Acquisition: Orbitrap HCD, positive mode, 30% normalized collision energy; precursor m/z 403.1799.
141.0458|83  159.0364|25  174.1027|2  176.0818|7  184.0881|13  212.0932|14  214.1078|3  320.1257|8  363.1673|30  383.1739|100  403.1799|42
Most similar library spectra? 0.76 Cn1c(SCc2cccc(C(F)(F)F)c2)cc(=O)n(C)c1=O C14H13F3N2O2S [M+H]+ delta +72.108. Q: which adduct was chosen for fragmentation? [M+H]+. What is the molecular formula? C18H20F2N8O. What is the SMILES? Cn1cc(C(=O)N2CC3CN(c4ncnc5c4ncn5C)CC3C2)c(C(F)F)n1.
